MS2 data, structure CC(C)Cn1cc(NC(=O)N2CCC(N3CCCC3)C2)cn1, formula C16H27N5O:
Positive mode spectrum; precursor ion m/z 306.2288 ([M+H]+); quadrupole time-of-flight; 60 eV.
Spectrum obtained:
70.066 -> 61 "C4H8N+", 82.041 -> 19 "C3H4N3+", 84.081 -> 76 "C5H10N+", 96.082 -> 47 "C6H10N+", 97.040 -> 27 "C4H5N2O+", 113.108 -> 26 "C6H13N2+", 124.113 -> 36 "C8H14N+", 139.088 -> 100 "C7H11N2O+"
Collision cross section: 180.3
